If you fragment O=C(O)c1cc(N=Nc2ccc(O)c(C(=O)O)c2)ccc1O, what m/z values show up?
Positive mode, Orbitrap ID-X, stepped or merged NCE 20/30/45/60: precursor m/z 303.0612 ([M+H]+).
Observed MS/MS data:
30-100%: [91.0177 [C6H3O+] / 119.0126 [C7H3O2+] / 267.0394 [C14H7N2O4+] / 285.0501 [C14H9N2O5+] / 303.0608 [C14H11N2O6+]]
5-30%: [81.0333 / 155.0608 / 165.0292 [C7H5N2O3+] / 183.0557 [C11H7N2O+]]
0-5%: [63.0224 [C5H3+] / 155.0488 / 211.0504 [C12H7N2O2+]]
